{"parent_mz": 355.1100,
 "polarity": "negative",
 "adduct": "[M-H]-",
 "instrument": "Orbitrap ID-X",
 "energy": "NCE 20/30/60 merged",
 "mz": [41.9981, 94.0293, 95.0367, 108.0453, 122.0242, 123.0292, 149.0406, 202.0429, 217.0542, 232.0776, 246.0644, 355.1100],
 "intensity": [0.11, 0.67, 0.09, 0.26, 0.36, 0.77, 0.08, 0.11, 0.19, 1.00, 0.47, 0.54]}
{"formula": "C19H17FN2O4", "smiles": "Cn1cc(OCc2ccc(F)cc2)c(=O)cc1C(=O)NCc1ccco1"}
